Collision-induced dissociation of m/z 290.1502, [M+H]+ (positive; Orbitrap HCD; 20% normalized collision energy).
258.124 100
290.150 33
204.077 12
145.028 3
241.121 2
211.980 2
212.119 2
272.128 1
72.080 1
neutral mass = 289.1426
candidate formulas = C7H21ClFN7O2 (0.0 ppm), C15H19N3O3 (+1.0 ppm), C10H22F3N3OS (-2.2 ppm), C10H20ClN7O (+3.9 ppm); 11 CHNOPSFCl formulas within 5 ppm
formula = C15H19N3O3
fragments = 258.124 C14H16N3O2+, 204.077 C10H10N3O2+
smiles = O(C)C1C2CC3CN(c4ncc(C)cc4[N+](=O)[O-])C1C3C2
